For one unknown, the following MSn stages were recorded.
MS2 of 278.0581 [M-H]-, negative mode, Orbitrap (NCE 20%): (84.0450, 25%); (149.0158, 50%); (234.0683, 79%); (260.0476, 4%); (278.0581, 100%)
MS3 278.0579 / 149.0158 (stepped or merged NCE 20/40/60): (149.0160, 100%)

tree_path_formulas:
C14H13ClNO3-, minus C5H7NO3 gives C9H6Cl-
1. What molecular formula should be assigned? C14H14ClNO3
2. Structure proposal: O=C(O)C1CC1C(=O)NC1CCc2c(Cl)cccc21
